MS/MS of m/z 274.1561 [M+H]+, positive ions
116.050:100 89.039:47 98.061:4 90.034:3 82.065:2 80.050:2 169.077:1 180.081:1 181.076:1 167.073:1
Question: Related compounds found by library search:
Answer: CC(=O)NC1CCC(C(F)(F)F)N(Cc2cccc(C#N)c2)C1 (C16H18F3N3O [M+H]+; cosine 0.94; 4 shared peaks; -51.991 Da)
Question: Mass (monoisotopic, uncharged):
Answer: 273.1477
Question: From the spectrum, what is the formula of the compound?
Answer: C15H19N3O2
Question: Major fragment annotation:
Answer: 116.050 C8H6N+; 98.061 C5H8NO+; 89.039 C7H5+
Question: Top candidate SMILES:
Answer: COCC1(C(N)=O)CCCN1Cc1ccccc1C#N
Question: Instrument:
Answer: Bruker timsTOF Pro 2
Question: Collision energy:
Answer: 60 eV
